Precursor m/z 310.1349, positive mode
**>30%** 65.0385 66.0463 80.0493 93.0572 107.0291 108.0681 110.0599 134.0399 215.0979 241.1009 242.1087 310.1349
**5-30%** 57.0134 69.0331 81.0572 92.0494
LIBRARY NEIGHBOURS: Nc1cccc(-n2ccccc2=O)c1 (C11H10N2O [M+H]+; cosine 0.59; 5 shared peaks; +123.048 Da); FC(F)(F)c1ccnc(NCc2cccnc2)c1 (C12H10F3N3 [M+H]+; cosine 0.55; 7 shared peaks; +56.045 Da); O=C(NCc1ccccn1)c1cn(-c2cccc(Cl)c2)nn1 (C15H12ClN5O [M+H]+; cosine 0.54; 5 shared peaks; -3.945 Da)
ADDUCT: [M+H]+
FORMULA: C18H16FN3O
CLASS: Imidazoles
GROUPS: amide; benzene ring; pyridine; imidazole; aryl fluoride
SMILES: Cc1ccn2c(NC(=O)C3CC3)c(-c3ccc(F)cc3)nc2c1
INSTRUMENT: Orbitrap ID-X, MSn scans merged into one pseudo-MS2
COLLISION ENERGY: NCE 20/40/45/60 merged
